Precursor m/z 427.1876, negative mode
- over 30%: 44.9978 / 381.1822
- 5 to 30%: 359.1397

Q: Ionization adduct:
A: [M+HCOO]-
Q: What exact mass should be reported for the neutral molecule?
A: 382.1893
Q: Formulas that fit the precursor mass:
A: C22H26N2O4 (+0.4 ppm), C14H30N4O6S (+2.1 ppm), C17H27ClN6O2 (+2.6 ppm), C12H27FN8O3S (-4.4 ppm), C21H31ClO4 (-4.4 ppm); 36 CHNOPSFCl formulas within 5 ppm
Q: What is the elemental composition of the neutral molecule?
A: C22H26N2O4
Q: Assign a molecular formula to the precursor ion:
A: C23H27N2O6-
Q: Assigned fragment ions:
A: 381.1822 C22H25N2O4-
Q: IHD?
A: 11
Q: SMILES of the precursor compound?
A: CCOc1ccc(CC(=O)Nc2ccc(N3CCCCC3=O)c(OC)c2)cc1
Q: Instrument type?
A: Orbitrap ID-X
Q: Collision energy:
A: NCE 15%
